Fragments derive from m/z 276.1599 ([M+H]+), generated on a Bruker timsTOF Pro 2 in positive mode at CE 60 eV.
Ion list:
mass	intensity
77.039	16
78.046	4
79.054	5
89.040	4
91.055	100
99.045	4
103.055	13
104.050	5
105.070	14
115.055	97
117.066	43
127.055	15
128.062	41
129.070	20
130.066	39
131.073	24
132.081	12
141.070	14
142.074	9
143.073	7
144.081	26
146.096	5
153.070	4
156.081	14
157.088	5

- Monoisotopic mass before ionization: 275.1521
- What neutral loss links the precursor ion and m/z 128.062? C6H14NO3
- Neutral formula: C16H21NO3
- RDBE: 7
- Structure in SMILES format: COC1(C(=O)N2CCOC(C)(c3ccccc3)C2)CC1
- Identified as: 4-(1-methoxycyclopropanecarbonyl)-2-methyl-2-phenylmorpholine
